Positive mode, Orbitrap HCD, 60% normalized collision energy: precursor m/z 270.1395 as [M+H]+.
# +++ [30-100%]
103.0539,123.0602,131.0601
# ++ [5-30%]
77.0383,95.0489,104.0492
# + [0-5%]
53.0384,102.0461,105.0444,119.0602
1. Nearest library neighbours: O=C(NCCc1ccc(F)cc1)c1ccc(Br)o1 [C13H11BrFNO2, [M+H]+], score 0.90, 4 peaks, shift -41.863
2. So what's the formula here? C16H16FN3
3. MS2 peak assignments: 131.0601 C8H7N2+; 123.0602 C8H8F+; 104.0492 C7H6N+; 103.0539 C8H7+; 77.0383 C6H5+
4. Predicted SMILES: CC(NCc1ccc2cn[nH]c2c1)c1ccccc1F
